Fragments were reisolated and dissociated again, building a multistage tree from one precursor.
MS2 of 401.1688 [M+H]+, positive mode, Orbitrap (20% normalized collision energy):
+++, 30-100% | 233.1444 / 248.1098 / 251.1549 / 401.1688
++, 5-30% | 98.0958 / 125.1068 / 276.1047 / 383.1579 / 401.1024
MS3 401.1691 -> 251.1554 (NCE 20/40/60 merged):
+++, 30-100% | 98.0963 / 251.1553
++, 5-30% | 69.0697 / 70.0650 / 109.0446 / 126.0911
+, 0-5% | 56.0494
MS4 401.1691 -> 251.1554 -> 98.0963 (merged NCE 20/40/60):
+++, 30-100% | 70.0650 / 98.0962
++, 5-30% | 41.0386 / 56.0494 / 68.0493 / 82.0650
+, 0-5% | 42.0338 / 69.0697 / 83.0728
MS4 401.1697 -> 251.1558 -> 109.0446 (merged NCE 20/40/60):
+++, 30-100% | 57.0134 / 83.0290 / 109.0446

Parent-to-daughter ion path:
C22H26FN2O2S+ -(C8H6OS)-> C14H20FN2O+ -(C8H8FNO)-> C6H12N+
C22H26FN2O2S+ -(C8H6OS)-> C14H20FN2O+ -(C7H14N2O)-> C7H6F+
- Anyone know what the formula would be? C22H25FN2O2S
- What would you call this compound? N-[(3-FLUOROPHENYL)METHYL]-3-METHYL-1-[2-(PHENYLSULFANYL)ACETYL]PIPERIDINE-3-CARBOXAMIDE
- Please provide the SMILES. c1c(F)cccc1CNC(=O)C1(C)CCCN(C(=O)CSc2ccccc2)C1
